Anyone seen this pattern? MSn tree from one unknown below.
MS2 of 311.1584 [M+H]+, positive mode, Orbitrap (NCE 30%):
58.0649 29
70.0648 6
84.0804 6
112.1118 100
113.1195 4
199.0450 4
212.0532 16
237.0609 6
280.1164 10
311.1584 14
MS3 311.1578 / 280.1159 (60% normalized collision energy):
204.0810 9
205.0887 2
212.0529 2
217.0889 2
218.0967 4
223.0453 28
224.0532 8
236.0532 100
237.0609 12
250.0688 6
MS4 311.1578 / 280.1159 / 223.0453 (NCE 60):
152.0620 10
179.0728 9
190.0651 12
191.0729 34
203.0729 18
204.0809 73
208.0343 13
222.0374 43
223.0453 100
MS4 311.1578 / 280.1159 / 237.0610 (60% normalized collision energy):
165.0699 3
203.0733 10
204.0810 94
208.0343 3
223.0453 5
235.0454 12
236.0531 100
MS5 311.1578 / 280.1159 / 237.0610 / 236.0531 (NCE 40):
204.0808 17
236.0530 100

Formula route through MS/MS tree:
C19H23N2S+, minus CH5N gives C18H18NS+, minus C4H9 gives C14H9NS+
C19H23N2S+, minus CH5N gives C18H18NS+, minus C3H7 gives C15H11NS+, minus H gives C15H10NS+
1. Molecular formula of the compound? C19H22N2S
2. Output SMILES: CN1CCCC(CN2c3ccccc3Sc3ccccc32)C1
3. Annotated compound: Pecazine
